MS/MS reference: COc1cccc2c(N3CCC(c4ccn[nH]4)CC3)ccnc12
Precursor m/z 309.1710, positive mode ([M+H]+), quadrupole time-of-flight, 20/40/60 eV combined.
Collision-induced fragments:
mz	Relative	Ion
95.061	4	C5H7N2+
117.058	8	C8H7N+
145.053	15
159.066	2
160.066	7
172.063	3	C10H8N2O+
184.064	4	C11H8N2O+
185.071	14	C11H9N2O+
187.087	7	C11H11N2O+
198.079	2	C12H10N2O+
199.087	10	C12H11N2O+
225.094	2
238.099	5
265.109	2	C15H13N4O+
279.125	2	C16H15N4O+
293.140	5	C17H17N4O+
294.148	6	C17H18N4O+
309.172	100	C18H21N4O+
